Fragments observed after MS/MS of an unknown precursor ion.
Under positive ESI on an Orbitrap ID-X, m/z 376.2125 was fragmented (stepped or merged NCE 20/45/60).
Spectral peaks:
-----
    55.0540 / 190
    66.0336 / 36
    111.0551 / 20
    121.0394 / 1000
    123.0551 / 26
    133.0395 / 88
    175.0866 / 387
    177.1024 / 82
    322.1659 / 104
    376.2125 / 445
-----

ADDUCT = [M+H]+
PRECURSOR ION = C22H26N5O+
FORMULA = C22H25N5O
SMILES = O=C(c1ccc(NCC2CC2)nc1)N1CCC(c2c[nH]c3ncccc23)CC1
